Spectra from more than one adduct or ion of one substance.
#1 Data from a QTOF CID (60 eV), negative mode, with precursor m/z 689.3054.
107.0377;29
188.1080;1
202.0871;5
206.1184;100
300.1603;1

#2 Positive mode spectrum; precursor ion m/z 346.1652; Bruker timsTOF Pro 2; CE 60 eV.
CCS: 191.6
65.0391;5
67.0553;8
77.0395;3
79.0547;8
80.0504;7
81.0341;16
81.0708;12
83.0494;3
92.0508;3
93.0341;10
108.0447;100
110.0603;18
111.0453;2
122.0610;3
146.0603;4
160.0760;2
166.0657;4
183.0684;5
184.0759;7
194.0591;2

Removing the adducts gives 345.1563 from 689.3054 as [2M-H]-; 345.1579 from 346.1652 as [M+H]+.
FORMULA: C19H23NO5
FRAGMENTS: from the [M+H]+ precursor, 110.0603 C6H8NO+, 108.0447 C6H6NO+, 93.0341 C6H5O+, 81.0708 C6H9+, 81.0341 C5H5O+
NAME: 1-[(4-{[(1R,2R)-2-hydroxycyclohexyl]oxy}phenyl)carbamoyl]cyclopent-3-ene-1-carboxylic acid
SMILES: O=C(O)C1(C(=O)Nc2ccc(OC3CCCCC3O)cc2)CC=CC1
